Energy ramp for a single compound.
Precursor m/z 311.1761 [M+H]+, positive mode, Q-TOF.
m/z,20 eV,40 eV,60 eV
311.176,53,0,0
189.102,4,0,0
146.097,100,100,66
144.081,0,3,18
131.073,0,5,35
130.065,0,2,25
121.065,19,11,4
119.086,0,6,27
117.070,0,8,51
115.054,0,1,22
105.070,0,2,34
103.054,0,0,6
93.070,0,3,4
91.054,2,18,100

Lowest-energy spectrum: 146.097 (C10H12N+) on top. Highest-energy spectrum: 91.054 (C7H7+) on top.
Fragments	146.097 C10H12N+; 144.081 C10H10N+; 131.073 C9H9N+; 130.065 C9H8N+; 121.065 C8H9O+; 119.086 C9H11+; 117.070 C9H9+; 115.054 C9H7+
Formula	C19H22N2O2
Smiles	c1ccc2c(c1)CN(CC(=O)NCc1ccccc1OC)CC2
